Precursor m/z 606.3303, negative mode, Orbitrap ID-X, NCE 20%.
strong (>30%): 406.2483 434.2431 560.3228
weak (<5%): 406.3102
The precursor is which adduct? [M+HCOO]-. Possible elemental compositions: C23H52ClN5O6S (-1.0 ppm), C32H43N5O4 (+1.1 ppm), C27H44ClN9O2 (+2.6 ppm), C26H44N9O3P (+2.9 ppm); 91 CHNOPSFCl formulas within 5 ppm. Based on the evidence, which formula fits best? C32H43N5O4. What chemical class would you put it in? Organic acids and derivatives > Carboxylic acids and derivatives > Amino acids, peptides, and analogues. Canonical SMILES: CNC(C)C(=O)NC1CN(C(=O)CC(C)C)CCC2CCC(C(=O)NC(c3ccccc3)c3ccccc3)N2C1=O.
